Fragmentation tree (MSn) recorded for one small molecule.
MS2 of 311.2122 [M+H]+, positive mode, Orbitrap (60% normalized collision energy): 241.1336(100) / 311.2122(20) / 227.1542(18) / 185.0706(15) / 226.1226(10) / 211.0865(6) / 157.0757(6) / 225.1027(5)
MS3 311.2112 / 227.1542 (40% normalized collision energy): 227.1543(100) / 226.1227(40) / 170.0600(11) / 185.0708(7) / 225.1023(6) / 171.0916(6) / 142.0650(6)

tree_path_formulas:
C20H27N2O+, minus C5H8O gives C15H19N2+
What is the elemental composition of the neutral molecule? C20H26N2O. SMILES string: CCCCCNc1c2c(nc3ccccc13)CC(C)(C)CC2=O.
